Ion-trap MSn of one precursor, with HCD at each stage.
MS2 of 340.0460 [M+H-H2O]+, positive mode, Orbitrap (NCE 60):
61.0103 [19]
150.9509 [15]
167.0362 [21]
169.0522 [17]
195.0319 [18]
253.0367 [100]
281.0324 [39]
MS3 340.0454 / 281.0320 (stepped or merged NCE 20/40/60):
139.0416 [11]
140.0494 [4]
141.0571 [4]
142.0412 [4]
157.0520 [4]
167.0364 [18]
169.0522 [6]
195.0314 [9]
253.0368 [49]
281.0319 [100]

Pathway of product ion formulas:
C17H10NO7+, minus C2H3O2 gives C15H7NO5+
- So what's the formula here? C17H11NO8
- Canonical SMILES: COc1cc(O)cc2c1cc([N+](=O)[O-])c1c(C(=O)O)cc3c(c12)OCO3
- State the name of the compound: Aristolochic acid d
- Reported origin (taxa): Aristolochia pubescens, Aristolochia mollissima, Aristolochia kaempferi and 1 more
